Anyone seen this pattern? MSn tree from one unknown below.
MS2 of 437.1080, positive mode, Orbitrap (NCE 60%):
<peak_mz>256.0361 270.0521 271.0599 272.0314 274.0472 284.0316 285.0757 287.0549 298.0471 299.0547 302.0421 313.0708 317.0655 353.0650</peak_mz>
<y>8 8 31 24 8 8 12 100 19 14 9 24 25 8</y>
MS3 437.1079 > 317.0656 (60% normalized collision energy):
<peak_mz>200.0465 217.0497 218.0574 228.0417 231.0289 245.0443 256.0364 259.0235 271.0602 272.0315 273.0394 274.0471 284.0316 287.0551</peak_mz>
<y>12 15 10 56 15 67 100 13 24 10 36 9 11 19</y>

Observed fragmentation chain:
C20H21O11+ -(C4H8O4)-> C16H13O7+
Q: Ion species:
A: [M+H]+
Q: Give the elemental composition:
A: C20H20O11
Q: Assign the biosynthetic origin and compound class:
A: Shikimates and Phenylpropanoids / Xanthones / Plant xanthones
Q: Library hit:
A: 7-O-Methylmangiferin
Q: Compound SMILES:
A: COc1cc2c(=O)c3c(O)c(C4OC(CO)C(O)C(O)C4O)c(O)cc3oc2cc1O
Q: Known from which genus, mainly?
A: Polygala
